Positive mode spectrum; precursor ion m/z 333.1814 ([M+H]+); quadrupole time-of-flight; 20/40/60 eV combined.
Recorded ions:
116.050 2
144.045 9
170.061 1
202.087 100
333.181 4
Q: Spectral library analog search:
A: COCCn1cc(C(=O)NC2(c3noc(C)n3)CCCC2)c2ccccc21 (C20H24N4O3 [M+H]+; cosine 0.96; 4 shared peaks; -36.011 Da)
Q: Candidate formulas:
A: C18H24N2O4 (+1.6 ppm), C16H29O5P (-3.4 ppm), C11H21FN8O3 (+6.2 ppm), C17H27F2O2P (+7.4 ppm), C18H25ClN4 (-8.0 ppm); 34 CHNOPSFCl formulas within 10 ppm
Q: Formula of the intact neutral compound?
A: C18H24N2O4
Q: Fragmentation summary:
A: 202.087 C12H12NO2+, 144.045 C9H6NO+
Q: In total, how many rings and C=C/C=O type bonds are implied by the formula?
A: 8
Q: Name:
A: 1-(2-methoxyethyl)-3-[2-(methoxymethyl)morpholine-4-carbonyl]-1H-indole
Q: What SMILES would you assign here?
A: COCCn1cc(C(=O)N2CCOC(COC)C2)c2ccccc21
